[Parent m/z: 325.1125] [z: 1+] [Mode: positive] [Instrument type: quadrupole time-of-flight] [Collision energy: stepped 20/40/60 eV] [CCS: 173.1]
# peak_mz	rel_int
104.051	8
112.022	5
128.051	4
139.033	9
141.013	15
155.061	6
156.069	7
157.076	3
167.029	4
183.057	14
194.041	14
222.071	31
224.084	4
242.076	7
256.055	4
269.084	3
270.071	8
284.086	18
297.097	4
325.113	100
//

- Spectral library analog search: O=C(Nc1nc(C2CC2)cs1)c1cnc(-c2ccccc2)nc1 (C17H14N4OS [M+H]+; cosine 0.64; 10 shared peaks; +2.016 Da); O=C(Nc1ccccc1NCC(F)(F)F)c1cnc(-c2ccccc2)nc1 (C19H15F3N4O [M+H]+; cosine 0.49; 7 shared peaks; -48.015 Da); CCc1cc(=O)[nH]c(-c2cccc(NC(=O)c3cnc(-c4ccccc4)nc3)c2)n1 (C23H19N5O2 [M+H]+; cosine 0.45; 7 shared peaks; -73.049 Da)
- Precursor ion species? [M+H]+
- Possible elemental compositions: C17H16N4OS (+2.3 ppm), C9H20N6O3S2 (+4.3 ppm), C11H21ClN4O3S (+9.1 ppm); 63 CHNOPSFCl formulas within 10 ppm
- Which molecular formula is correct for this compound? C17H16N4OS
- What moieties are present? amide, benzene ring, thiazole, pyrimidine
- Please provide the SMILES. CCN(C(=O)c1cnc(-c2ccccc2)nc1)c1nc(C)cs1
